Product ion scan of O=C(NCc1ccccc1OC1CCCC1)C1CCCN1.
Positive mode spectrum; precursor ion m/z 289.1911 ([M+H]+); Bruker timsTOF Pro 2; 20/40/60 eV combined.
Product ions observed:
LARGE: 107.0500 [C7H7O+]
MEDIUM: 70.0662 [C4H8N+] / 77.0395 [C6H5+] / 79.0551 [C6H7+] / 175.1123 [C12H15O+] / 221.1289 [C12H17N2O2+] / 289.1922 [C17H25N2O2+]
SMALL: 115.0874 [C5H11N2O+]
Ion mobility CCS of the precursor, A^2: 175.5
